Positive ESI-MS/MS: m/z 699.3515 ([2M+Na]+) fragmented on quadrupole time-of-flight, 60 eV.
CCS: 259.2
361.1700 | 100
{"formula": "C18H24F2N2O2", "rdbe": "7"}
